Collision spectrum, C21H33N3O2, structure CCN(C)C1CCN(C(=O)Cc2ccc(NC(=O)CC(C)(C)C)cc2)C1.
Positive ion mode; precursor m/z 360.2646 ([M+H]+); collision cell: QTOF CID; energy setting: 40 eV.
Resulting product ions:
106.066 100
332.234 45
101.108 31
129.139 20
70.066 18
232.134 13
204.139 12
360.266 12
112.113 6
275.176 4
84.081 4
100.100 3
203.118 2
